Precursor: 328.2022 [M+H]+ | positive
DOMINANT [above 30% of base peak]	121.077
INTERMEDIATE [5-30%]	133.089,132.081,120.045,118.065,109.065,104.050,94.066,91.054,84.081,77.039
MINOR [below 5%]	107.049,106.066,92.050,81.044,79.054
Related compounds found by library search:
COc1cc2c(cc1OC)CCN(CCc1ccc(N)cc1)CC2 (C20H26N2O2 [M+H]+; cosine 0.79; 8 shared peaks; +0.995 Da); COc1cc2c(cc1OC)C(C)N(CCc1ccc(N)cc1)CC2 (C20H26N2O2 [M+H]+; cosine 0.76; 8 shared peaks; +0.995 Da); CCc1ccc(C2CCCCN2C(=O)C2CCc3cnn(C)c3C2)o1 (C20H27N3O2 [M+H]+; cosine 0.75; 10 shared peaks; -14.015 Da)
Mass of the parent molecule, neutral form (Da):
327.1947
Assigned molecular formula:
C19H25N3O2
Do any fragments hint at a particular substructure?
84.081 = tetrahydropyridinium (piperidine type)
double_bond_equivalents:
9
Putative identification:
4-[2-(5-ethylfuran-2-yl)piperidine-1-carbonyl]-4,5,6,7-tetrahydro-1H-indazole
Give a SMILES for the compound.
CCc1ccc(C2CCCCN2C(=O)C2CCCc3[nH]ncc32)o1
Which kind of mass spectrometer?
Bruker timsTOF Pro 2
Which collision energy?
60 eV
Collision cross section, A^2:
178.8
